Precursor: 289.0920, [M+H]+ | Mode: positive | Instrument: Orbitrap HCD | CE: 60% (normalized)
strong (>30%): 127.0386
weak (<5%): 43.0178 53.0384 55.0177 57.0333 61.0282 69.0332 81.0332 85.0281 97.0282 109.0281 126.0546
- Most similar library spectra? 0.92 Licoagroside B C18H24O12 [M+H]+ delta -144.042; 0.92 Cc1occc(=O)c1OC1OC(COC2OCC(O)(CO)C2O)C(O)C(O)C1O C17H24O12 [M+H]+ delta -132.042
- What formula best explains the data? C12H16O8
- Determine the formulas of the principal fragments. 127.0386 C6H7O3+, 85.0281 C4H5O2+, 69.0332 C4H5O+
- Which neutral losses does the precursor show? C6H10O5 (an anhydrohexose) to 127.0386
- Which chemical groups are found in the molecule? alcohol; glycoside
- Compound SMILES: Cc1occc(=O)c1OC1OC(CO)C(O)C(O)C1O
- Which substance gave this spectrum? Dianthoside
